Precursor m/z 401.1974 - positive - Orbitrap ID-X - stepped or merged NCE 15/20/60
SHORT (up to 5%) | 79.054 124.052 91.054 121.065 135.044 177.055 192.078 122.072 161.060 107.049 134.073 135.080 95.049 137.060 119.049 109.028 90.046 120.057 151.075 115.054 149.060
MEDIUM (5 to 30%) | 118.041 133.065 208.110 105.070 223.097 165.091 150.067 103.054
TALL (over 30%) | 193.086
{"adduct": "[M+H-H2O]+", "formula": "C23H30O7", "smiles": "C=CCc1cc(OC)c(OC(C)C(O)c2cc(OC)c(OC)c(OC)c2)c(OC)c1", "name": "2-(4-Allyl-2,6-dimethoxyphenoxy)-1-(3,4,5-trimethoxyphenyl)-1-propanol"}
